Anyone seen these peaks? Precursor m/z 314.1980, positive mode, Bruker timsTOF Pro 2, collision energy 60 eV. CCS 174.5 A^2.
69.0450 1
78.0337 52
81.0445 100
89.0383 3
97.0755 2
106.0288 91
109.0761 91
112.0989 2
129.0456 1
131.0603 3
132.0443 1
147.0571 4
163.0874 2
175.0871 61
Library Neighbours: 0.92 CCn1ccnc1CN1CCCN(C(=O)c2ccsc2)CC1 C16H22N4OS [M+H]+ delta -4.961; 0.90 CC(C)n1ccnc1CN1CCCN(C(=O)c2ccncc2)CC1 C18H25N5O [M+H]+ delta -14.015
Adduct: [M+H]+
Candidate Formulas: C17H23N5O (+1.5 ppm), C9H27N7O3S (+3.6 ppm), C15H28N3O2P (-3.8 ppm), C12H23F4N5 (+5.6 ppm), C13H29ClFN3O2 (-8.0 ppm); 17 CHNOPSFCl formulas within 10 ppm
Formula: C17H23N5O
Fragments: 175.0871 C10H11N2O+, 147.0571 C8H7N2O+, 109.0761 C6H9N2+, 106.0288 C6H4NO+, 81.0445 C4H5N2+, 78.0337 C5H4N+
Groups: amide, tertiary amine, pyridine, imidazole
Smiles: CCn1ccnc1CN1CCCN(C(=O)c2ccncc2)CC1
